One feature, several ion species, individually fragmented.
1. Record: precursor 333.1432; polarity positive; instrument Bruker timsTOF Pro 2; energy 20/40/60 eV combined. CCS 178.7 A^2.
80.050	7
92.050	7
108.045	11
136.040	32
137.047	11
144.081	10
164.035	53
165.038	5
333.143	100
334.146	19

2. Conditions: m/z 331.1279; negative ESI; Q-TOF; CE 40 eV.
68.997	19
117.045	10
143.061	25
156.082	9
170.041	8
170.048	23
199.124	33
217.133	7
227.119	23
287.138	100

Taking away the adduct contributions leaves 332.1359 from 333.1432 as [M+H]+, 332.1352 from 331.1279 as [M-H]-.
Molecular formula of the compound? C15H19F3N2O3. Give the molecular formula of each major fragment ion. from the [M+H]+ precursor, 164.035 C8H6NO3+, 137.047 C7H7NO2+, 136.040 C7H6NO2+, 108.045 C6H6NO+, 80.050 C5H6N+. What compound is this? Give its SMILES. O=C(O)c1cnc(C)c(C(=O)NC(CC(C)(C)C)C(F)(F)F)c1.
